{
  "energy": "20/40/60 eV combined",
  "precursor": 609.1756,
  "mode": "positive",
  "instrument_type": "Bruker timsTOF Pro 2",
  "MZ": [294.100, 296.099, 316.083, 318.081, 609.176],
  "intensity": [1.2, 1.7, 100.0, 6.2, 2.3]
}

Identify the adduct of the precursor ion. [2M+Na]+
Which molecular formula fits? C14H16ClN3O2
